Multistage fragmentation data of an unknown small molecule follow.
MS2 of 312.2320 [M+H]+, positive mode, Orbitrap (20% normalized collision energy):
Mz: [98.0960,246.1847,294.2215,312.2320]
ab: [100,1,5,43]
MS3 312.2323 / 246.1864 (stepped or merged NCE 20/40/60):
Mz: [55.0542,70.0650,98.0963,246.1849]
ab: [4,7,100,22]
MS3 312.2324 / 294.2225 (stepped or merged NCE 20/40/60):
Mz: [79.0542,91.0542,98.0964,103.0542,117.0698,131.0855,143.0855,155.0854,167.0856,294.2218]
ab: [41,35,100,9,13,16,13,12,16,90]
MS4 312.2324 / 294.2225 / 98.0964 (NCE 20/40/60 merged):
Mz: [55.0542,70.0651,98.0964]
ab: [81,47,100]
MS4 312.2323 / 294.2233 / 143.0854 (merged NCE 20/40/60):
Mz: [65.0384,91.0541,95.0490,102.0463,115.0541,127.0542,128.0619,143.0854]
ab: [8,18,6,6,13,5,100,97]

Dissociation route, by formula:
C21H30NO+, minus C5H6 gives C16H24NO+
C21H30NO+, minus H2O gives C21H28N+, minus C15H16 gives C6H12N+
C21H30NO+, minus H2O gives C21H28N+, minus C10H17N gives C11H11+
1. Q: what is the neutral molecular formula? C21H29NO
2. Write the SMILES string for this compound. OC(CCN1CCCCC1)(c1ccccc1)C1CC2C=CC1C2
3. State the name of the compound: biperiden
